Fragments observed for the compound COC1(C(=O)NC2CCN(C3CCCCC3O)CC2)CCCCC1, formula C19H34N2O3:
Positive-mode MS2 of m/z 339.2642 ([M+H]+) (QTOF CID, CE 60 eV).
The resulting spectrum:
79.055 341
81.071 999
84.082 329
109.066 177
113.097 253
139.087 70
182.155 214
207.150 159
